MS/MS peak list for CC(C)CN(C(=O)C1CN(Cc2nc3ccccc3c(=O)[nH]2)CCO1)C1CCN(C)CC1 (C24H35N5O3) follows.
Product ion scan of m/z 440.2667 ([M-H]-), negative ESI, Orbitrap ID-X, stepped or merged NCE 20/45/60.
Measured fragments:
440.267	100	C24H34N5O3-
200.082	39	C11H10N3O-
239.176	39	C13H23N2O2-
158.048	35
214.097	20	C12H12N3O-
159.056	17	C9H7N2O-
